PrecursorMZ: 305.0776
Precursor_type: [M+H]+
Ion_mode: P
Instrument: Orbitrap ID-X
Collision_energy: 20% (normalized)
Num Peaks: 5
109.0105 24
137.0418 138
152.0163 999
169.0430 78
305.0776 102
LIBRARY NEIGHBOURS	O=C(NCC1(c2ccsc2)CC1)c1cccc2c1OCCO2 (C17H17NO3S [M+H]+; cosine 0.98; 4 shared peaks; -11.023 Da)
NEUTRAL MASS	304.0704
CANDIDATE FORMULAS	C15H16N2OS2 (-0.3 ppm), C17H11F3O2 (-2.6 ppm), C13H17ClO6 (-3.4 ppm), C9H19Cl2FN4S (+3.9 ppm), C23H9F (+4.9 ppm); 32 CHNOPSFCl formulas within 5 ppm
FORMULA	C15H16N2OS2
FRAGMENTS	169.0430 C7H9N2OS+, 152.0163 C7H6NOS+, 137.0418 C8H9S+
SMILES	CSc1ncccc1C(=O)NCC1(c2ccsc2)CC1
NAME	2-(methylsulfanyl)-N-{[1-(thiophen-3-yl)cyclopropyl]methyl}pyridine-3-carboxamide
